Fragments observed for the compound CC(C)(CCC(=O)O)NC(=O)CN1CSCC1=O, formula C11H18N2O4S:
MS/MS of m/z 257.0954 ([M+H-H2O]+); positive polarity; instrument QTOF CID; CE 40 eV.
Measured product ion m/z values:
88.0224 (999), 96.0811 (47), 114.0924 (66), 116.0169 (325), 126.0917 (22), 144.0123 (69), 154.0862 (113)
